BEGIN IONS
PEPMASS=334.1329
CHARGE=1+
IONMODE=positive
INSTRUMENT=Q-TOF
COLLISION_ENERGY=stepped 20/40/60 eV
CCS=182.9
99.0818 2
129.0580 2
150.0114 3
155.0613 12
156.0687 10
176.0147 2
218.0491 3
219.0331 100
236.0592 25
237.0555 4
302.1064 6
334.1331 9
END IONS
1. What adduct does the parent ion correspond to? [M+H]+
2. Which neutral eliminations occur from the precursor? CH4O (methanol) to 302.1064
3. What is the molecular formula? C17H20ClN3O2
4. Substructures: amide; methoxy; benzene ring; pyrazole; aryl chloride
5. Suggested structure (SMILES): COCC(NC(=O)c1cc(C)n(-c2ccc(Cl)cc2)n1)C1CC1
